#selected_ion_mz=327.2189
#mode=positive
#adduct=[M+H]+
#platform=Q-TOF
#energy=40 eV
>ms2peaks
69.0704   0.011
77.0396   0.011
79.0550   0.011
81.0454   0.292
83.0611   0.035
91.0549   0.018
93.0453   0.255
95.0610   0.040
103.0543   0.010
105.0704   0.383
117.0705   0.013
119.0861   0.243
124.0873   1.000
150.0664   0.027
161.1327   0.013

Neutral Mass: 326.2107
Precursor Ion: C19H27N4O+
Fragments: 124.0873 C6H10N3+; 105.0704 C8H9+; 95.0610 C5H7N2+; 93.0453 C5H5N2+; 81.0454 C4H5N2+
Formula: C19H26N4O
Rdbe: 9
Groups: urea, benzene ring
Name: 1-[2,2-dimethyl-1-(3-methylphenyl)propyl]-3-methyl-3-[(pyrazin-2-yl)methyl]urea
Smiles: Cc1cccc(C(NC(=O)N(C)Cc2cnccn2)C(C)(C)C)c1
